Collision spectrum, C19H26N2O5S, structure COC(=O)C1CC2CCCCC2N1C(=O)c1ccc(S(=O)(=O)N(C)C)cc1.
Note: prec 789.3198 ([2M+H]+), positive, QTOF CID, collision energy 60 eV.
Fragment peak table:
- tall (above 30% of base peak): 212.0382
- medium (5-30%): 107.0861 / 135.0810 / 148.0766 / 167.1075 / 229.0652
